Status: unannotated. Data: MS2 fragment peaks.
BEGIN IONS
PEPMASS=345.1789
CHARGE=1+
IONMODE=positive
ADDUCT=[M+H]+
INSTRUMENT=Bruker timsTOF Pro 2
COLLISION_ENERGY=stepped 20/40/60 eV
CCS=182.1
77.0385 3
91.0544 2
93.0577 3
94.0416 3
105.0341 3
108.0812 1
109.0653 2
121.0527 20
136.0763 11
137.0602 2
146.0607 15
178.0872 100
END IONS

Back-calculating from [M+H]+, 345.1789 - 1.0073 yields a neutral mass of 344.1716 Da.
Taking C17H23F3N2O2 from the 51 candidates at 10 ppm (+1.3 ppm error, RDBE 6).
Sub-formulas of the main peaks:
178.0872 C10H12NO2+, loss of C7H12F3N
121.0527 C7H7NO+, loss of C10H17F3NO
93.0577 C6H7N+, loss of C11H17F3NO2
Observed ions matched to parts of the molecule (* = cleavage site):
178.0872 *Cc1ccc(OC)c(NC(C)=O)c1
121.0527 *Nc1cc(*)ccc1OC
Matched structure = N-[2-methoxy-5-({[3-(trifluoromethyl)cyclohexyl]amino}methyl)phenyl]acetamide, C17H23F3N2O2, COc1ccc(CNC2CCCC(C(F)(F)F)C2)cc1NC(C)=O
